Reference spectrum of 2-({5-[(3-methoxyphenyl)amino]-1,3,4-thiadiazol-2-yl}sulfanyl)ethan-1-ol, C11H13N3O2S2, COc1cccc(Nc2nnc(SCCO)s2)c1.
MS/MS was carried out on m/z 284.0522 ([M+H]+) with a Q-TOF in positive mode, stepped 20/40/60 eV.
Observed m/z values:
major (30-100%)	166.030, 240.026, 284.053
moderate (5-30%)	77.039, 92.026, 94.066, 95.050, 107.050, 108.055, 118.053, 123.069, 134.053, 148.064, 149.071, 181.044, 266.042
Collision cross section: 163.7
